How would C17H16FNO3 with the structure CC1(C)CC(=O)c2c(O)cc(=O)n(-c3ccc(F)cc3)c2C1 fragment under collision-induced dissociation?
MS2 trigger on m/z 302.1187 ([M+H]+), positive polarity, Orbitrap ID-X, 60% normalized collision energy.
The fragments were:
High: [302.1183 260.1076 246.0556 204.0452 176.0503 136.0553 83.0487]
Mid: [272.0713 230.0608 218.0608 176.0867]
